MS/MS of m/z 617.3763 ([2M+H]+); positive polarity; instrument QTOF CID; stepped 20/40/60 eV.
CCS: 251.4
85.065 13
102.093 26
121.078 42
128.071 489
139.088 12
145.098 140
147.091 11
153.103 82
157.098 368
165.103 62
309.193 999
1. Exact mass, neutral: 308.1848
2. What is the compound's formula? C15H24N4O3
3. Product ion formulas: 309.193 C15H25N4O3+, 157.098 C7H13N2O2+, 128.071 C6H10NO2+
4. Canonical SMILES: O=C(NCC1CCCOC1c1cn[nH]c1)N1CCCC1CO
